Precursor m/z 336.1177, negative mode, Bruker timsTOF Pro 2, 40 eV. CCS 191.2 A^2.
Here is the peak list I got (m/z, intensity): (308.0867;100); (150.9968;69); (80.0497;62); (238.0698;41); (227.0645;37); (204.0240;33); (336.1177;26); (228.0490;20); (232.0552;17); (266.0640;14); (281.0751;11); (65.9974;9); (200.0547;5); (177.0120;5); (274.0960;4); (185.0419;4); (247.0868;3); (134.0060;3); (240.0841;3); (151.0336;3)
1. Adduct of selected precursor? [M-H]-
2. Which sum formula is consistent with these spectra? C19H19N3OS
3. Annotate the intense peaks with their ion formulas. 308.0867 C17H14N3OS-; 227.0645 C13H11N2S-; 204.0240 C9H6N3OS-; 150.9968 C6H3N2OS-; 80.0497 C5H6N-
4. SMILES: N#CC1(C(=O)Nc2nc3c(s2)CC(c2ccccc2)CC3)CCC1
